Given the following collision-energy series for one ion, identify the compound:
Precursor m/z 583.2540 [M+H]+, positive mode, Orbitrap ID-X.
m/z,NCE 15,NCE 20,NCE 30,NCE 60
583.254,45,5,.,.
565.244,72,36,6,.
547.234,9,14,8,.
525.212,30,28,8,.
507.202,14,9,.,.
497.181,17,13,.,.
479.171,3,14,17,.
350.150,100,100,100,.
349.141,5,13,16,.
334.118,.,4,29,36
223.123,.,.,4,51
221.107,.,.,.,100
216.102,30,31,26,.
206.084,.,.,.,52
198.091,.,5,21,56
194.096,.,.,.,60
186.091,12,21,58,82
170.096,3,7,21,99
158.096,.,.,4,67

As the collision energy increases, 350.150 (C20H20N3O3+) gives way to 221.107 (C15H13N2+) as the dominant ion.
Assign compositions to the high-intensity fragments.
565.244 C33H33N4O5+; 547.234 C33H31N4O4+; 525.212 C30H29N4O5+; 507.202 C30H27N4O4+; 497.181 C28H25N4O5+; 479.171 C28H23N4O4+; 350.150 C20H20N3O3+; 334.118 C19H16N3O3+
Give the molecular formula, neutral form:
C33H34N4O6
Chemical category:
Pyrroloindoles
Please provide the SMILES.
c1ccc2c(c1)N1C(C)(C)C(CO)C13N1C(=O)C4=Cc5c([nH]c6ccccc56)C(C)(C)C=CN4C(=O)C1(O)C(OC)C23O
What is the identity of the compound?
Okaramine D
Reported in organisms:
Penicillium simplicissimum
